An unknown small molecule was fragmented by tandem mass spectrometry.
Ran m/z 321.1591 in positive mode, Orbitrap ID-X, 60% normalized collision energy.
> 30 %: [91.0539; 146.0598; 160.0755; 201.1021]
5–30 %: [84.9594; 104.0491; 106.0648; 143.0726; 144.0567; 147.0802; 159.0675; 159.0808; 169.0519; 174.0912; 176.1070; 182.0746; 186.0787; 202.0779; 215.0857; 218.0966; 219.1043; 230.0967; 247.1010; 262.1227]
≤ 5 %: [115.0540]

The [M+H]+ assignment implies a neutral mass of 321.1591 - 1.0073 = 320.1518 Da.
Note: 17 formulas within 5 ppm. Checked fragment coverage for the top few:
C15H21ClN6 +0.6 ppm, 83%
C20H20N2O2 -2.0 ppm, 95%
C13H17FN8O +2.8 ppm, 95%
Candidate C20H20N2O2 preferred (-2.0 ppm, RDBE 12); candidates such as C13H17FN8O achieve the same coverage only with more heteroatom kinds.
Main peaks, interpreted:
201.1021 C12H13N2O+, loss of C8H8O
174.0912 C11H12NO+, loss of C9H9NO
160.0755 C10H10NO+, loss of C10H11NO
146.0598 C9H8NO+, loss of C11H13NO
91.0539 C7H7+, loss of C13H14N2O2; benzyl/tropylium
Proposed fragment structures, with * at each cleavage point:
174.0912 *N=C1c2cc(OC)ccc2CCC1*
146.0598 *C(c1ccccc1)N(*)C(C)=O
91.0539 *C(*)c1ccccc1
What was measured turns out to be c1ccc(C2C3CCc4ccc(OC)cc4C3=NN2C(C)=O)cc1, i.e. C20H20N2O2.
